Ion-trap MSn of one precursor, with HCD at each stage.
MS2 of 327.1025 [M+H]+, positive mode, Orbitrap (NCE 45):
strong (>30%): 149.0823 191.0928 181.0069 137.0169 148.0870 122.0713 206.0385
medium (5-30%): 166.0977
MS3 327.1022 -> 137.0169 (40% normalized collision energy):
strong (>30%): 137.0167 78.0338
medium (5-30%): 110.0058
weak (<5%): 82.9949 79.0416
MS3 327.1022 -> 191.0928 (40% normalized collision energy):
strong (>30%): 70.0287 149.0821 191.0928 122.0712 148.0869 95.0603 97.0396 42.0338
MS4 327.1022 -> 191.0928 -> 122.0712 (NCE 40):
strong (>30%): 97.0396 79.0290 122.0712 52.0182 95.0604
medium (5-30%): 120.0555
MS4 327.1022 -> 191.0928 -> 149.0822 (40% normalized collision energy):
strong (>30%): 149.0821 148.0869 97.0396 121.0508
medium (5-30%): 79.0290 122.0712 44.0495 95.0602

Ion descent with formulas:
C15H15N6OS+ -(C9H10N4O)-> C6H5N2S+
C15H15N6OS+ -(C6H4N2S)-> C9H11N4O+ -(C3H3NO)-> C6H8N3+
C15H15N6OS+ -(C6H4N2S)-> C9H11N4O+ -(C2H2O)-> C7H9N4+
Question: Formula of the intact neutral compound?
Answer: C15H14N6OS
Question: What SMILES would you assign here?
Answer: O=C(c1nc2cnccc2s1)N1CCN(c2cnccn2)CC1
